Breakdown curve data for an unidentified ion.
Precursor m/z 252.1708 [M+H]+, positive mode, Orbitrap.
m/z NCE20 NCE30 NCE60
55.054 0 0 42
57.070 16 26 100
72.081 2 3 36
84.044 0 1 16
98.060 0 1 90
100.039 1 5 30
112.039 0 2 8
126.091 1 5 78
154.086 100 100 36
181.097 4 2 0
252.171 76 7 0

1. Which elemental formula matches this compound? C13H21N3O2
2. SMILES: CC(C)(C)c1noc(CCC(=O)N2CCCC2)n1
